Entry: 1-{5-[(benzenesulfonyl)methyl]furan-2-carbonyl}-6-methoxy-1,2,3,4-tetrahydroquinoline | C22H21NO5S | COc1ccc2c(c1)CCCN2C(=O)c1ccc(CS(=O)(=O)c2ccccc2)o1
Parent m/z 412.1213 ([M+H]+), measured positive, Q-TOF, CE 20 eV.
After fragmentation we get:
ProductMz = 242.118; 252.102; 270.113; 412.122
norm. int. = 6; 6; 100; 35
annotation = C15H16NO2+; C16H14NO2+; C16H16NO3+; C22H22NO5S+
Collision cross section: 199.7
